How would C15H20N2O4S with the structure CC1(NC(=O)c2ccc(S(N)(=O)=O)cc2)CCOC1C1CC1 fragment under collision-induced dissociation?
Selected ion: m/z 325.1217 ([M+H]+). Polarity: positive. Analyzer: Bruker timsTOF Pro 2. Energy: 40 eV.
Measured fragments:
mz | Height
:--- | :---
69.034 | 0.029
77.039 | 0.029
79.055 | 0.140
81.070 | 0.096
91.055 | 0.132
95.086 | 0.067
105.070 | 0.057
107.013 | 0.037
107.085 | 0.082
120.044 | 0.162
121.028 | 0.172
122.097 | 0.034
125.097 | 0.149
138.985 | 0.035
156.010 | 0.048
183.023 | 0.036
184.007 | 1.000
185.107 | 0.067
223.122 | 0.121
241.132 | 0.108
Collision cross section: 180.2
